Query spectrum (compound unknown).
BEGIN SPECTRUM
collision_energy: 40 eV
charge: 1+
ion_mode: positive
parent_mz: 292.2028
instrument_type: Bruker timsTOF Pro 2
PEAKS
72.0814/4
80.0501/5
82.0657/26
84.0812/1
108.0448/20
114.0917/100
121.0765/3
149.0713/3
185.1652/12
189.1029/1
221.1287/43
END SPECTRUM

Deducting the [M+H]+ adduct from the precursor gives 292.2028 - 1.0073 = 291.1955 Da.
Only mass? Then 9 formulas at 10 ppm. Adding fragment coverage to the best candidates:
C13H26FN3O3 -1.0 ppm, 66%
C16H25N3O2 +2.9 ppm, 100%
C9H22FN9O +8.2 ppm, 63%
C13H29N3O2S -8.7 ppm, 66%
Formula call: C16H25N3O2 | +2.9 ppm | RDBE 6
Peak-by-peak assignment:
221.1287 C12H17N2O2+, loss of pyrrolidine (C4H9N)
185.1652 C10H21N2O+, loss of C6H5NO
114.0917 C6H12NO+, loss of C10H14N2O
108.0448 C6H6NO+, loss of C10H20N2O
82.0657 C5H8N+, loss of C11H18N2O2
Substructures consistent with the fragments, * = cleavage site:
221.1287 *CC1CC(OC)CN1C(=O)c1[nH]ccc1C
185.1652 *N1CC(OC)CC1CN1CCCC1
114.0917 *CC1CC(OC)CN1*
108.0448 *C(=O)c1[nH]ccc1C
The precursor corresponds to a C16H25N3O2 species with structure COC1CC(CN2CCCC2)N(C(=O)c2[nH]ccc2C)C1.
